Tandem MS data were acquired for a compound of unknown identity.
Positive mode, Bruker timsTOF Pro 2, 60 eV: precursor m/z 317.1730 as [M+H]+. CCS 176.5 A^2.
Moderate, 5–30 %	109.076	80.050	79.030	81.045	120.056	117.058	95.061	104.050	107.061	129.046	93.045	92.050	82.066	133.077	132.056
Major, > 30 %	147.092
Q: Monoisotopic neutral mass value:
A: 316.1648
Q: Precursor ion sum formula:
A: C15H21N6O2+
Q: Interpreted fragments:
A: 147.092 C9H11N2+, 109.076 C6H9N2+, 81.045 C4H5N2+, 80.050 C5H6N+, 79.030 C4H3N2+
Q: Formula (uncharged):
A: C15H20N6O2
Q: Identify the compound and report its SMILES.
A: CCc1nc(C2CCCN(c3ccc(C(=O)NC)nn3)C2)no1
